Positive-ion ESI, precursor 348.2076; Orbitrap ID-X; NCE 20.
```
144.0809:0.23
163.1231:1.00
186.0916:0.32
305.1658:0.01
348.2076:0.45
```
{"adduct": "[M+H]+", "formula": "C22H25N3O", "smiles": "Cn1ccc2cc(CCC(=O)N3CCN(c4ccccc4)CC3)ccc21", "name": "3-(1-METHYL-1H-INDOL-5-YL)-1-(4-PHENYLPIPERAZIN-1-YL)PROPAN-1-ONE"}
